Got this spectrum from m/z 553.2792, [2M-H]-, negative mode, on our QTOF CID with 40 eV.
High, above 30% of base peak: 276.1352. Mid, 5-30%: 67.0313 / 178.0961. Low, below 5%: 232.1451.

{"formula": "C14H19N3O3", "fragments": "276.1352 C14H18N3O3-; 232.1451 C13H18N3O-; 67.0313 C3H3N2-", "smiles": "O=C(NC1CC(C(=O)O)C1)c1ccnn1C1CCCC1", "name": "(1s,3s)-3-(1-cyclopentyl-1H-pyrazole-5-amido)cyclobutane-1-carboxylic acid"}
